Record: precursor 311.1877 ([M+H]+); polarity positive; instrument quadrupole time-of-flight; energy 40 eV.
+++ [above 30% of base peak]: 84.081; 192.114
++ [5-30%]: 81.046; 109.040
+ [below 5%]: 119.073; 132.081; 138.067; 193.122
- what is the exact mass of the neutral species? 310.1794
- Give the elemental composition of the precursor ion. C18H23N4O+
- Note: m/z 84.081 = C5H10N+
- State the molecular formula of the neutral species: C18H22N4O
- 2D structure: c1(CC(=O)N2CCCC2CN2CCc3ccccc32)ccn[nH]1
